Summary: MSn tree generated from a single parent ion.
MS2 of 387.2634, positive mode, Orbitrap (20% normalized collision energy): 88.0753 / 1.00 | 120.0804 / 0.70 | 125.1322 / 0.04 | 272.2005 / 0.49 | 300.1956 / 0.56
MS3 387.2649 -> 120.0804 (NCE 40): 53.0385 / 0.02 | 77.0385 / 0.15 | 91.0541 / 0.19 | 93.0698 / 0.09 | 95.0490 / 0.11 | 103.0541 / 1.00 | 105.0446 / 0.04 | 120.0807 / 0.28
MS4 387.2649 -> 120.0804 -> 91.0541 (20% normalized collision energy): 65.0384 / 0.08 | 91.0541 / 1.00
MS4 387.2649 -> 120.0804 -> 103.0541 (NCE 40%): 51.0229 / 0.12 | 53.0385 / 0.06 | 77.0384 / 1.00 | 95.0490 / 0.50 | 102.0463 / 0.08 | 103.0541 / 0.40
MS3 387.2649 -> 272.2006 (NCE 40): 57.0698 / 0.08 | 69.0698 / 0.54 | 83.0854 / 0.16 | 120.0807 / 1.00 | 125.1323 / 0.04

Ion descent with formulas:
C23H35N2O3+ -(C15H25NO3)-> C8H10N+ -(CH3N)-> C7H7+
C23H35N2O3+ -(C15H25NO3)-> C8H10N+ -(H3N)-> C8H7+
C23H35N2O3+ -(C5H9NO2)-> C18H26NO+
1. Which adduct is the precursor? [M+H]+
2. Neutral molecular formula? C23H34N2O3
3. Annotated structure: N(C(=O)C1CCC(C(C)C)CC1)C(Cc1ccccc1)C(=O)N1CCOCC1
